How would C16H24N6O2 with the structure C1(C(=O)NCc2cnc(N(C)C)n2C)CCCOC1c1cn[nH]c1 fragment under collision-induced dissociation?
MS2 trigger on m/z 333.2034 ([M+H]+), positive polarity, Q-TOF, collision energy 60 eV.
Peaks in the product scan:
strong (>30%): 95.061 124.088 138.103
medium (5-30%): 83.061 94.053 96.066 108.056 110.072 110.084 111.080 112.087 123.079 126.103 139.101 166.086 181.109
CCS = 174.2
